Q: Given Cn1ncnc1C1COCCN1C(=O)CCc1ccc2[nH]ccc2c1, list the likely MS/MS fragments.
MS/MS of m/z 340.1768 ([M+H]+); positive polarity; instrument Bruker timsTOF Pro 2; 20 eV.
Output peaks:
strong (>30%): 169.109 [C7H13N4O+] 340.177 [C18H22N5O2+]
medium (5-30%): 130.066 [C9H8N+] 172.076 [C11H10NO+] 84.056 [C3H6N3+] 86.061 [C4H8NO+]
